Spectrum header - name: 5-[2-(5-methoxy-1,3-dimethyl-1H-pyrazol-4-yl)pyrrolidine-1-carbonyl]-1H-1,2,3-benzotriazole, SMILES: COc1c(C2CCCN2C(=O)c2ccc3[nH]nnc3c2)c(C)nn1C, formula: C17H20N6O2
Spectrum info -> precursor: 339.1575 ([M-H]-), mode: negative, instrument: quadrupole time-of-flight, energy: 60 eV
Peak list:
MID-SIZE PEAKS (5-30%) | 88.0189	89.0271	90.0348	163.0752	173.0473	178.0993	187.0634
BIG PEAKS (above 30% of base peak) | 117.0336
CCS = 180.2
